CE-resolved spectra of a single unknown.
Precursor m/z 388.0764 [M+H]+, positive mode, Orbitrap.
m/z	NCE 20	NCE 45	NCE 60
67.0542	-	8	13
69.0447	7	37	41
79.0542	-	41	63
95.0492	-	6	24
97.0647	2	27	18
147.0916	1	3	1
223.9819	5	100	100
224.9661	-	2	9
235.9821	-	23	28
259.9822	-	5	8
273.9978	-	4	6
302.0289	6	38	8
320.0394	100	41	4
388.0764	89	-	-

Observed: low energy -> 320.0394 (C14H15BrN3O+) base peak; high energy -> 223.9819 (C8H7BrN3+) base peak.
What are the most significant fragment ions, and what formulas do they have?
320.0394 C14H15BrN3O+; 302.0289 C14H13BrN3+; 235.9821 C9H7BrN3+; 223.9819 C8H7BrN3+; 97.0647 C6H9O+; 95.0492 C6H7O+; 79.0542 C6H7+; 69.0447 C3H5N2+
Formula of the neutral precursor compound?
C17H18BrN5O
Connectivity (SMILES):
OC1CC(Cn2ccnc2)CC1Nc1nccc2c(Br)cncc12
